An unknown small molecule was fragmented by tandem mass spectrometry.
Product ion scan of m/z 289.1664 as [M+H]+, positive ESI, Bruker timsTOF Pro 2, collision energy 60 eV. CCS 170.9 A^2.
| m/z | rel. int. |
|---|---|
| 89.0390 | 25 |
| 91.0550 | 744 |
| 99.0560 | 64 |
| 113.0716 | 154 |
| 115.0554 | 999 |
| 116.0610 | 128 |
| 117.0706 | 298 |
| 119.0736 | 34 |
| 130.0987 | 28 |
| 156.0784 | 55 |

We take [M+H]+, so the intact neutral weighs 289.1664 - 1.0073 = 288.1591 Da.
The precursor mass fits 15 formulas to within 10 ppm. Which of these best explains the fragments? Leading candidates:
C15H20N4O2 +1.7 ppm, 93%
C13H25N2O3P -4.0 ppm, 79%
C8H17FN10O +7.1 ppm, 53%
Fragment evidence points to C15H20N4O2; deviation +1.7 ppm, 8 rings plus double bonds.
Fragments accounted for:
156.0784 C6H10N3O2+, loss of C9H11N
119.0736 C8H9N+, loss of C7H12N3O2
117.0706 C9H9+, loss of C6H12N4O2
115.0554 C9H7+, loss of C6H14N4O2
113.0716 C5H9N2O+, loss of C10H12N2O
99.0560 C4H7N2O+, loss of C11H14N2O
91.0550 C7H7+, loss of C8H14N4O2; benzyl/tropylium
Fragment-to-structure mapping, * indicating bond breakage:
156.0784 *C(=O)N1CC(NC(=O)NC)C1
117.0706 *C1CC1c1ccccc1
115.0554 *C1CC1c1ccccc1
113.0716 *CC(C*)NC(=O)NC
Assigned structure CNC(=O)NC1CN(C(=O)NC2CC2c2ccccc2)C1; molecular formula C15H20N4O2.
